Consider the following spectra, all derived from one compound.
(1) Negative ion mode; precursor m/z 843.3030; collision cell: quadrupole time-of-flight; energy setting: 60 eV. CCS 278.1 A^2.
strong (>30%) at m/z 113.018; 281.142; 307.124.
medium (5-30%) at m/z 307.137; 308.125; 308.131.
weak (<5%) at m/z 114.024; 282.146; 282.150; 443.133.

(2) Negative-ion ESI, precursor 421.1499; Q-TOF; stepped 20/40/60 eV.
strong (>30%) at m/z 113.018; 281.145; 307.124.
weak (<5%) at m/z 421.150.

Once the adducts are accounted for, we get 422.1551 from 843.3030 as [2M-H]-; 422.1572 from 421.1499 as [M-H]-.
Formula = C18H26N6O2S2
Fragments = from the [M-H]- precursor, 307.124 C14H19N4O2S-; 281.145 C13H21N4OS-; 113.018 C4H5N2S-
Smiles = N(C(=O)NCC1CCCC(CNC(=O)Nc2ncc(C)s2)C1)c1ncc(C)s1
